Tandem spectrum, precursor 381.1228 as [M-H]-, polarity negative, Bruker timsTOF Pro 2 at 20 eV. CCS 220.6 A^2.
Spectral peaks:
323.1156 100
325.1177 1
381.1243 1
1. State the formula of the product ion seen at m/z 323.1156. C16H20ClN2O3-
2. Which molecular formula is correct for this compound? C18H23ClN2O5
3. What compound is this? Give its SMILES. O=C(Nc1ccc(OCC(=O)O)c(Cl)c1)C1COCCN1C1CCCC1
